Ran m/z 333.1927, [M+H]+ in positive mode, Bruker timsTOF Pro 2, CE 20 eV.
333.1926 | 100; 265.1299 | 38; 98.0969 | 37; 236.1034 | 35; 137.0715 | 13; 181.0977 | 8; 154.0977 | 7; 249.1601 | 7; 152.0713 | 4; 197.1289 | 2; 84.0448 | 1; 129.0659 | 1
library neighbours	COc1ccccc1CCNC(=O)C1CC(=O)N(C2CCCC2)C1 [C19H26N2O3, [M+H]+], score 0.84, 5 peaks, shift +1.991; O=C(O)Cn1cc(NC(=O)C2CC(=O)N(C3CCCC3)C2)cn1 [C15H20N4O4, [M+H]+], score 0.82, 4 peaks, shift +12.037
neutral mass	332.1848
formula	C17H24N4O3
precursor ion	C17H25N4O3+
rdbe	8
smiles	C1(N2CC(C(=O)NC3(c4noc(C)n4)CCC3)CC2=O)CCCC1
name	1-cyclopentyl-N-[1-(5-methyl-1,2,4-oxadiazol-3-yl)cyclobutyl]-5-oxopyrrolidine-3-carboxamide
